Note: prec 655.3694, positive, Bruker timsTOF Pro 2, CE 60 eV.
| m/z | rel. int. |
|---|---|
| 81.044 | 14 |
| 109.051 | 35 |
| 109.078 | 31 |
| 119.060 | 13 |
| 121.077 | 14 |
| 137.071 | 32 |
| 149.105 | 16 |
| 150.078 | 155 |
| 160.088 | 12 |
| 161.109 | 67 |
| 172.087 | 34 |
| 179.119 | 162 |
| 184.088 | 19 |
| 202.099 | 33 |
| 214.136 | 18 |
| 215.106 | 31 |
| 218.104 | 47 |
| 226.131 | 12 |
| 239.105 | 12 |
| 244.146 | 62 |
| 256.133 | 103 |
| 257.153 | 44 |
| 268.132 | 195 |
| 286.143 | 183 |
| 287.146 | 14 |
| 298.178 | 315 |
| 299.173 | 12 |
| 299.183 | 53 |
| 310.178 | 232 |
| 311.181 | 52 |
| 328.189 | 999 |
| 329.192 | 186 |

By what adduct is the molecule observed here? [2M+H]+
Looking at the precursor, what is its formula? C32H43N14O2+
Elemental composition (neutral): C16H21N7O
Calculate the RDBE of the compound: 10
Can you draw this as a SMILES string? Cc1cc(NC2CCOC2c2ccnn2C(C)C)n2ncnc2n1
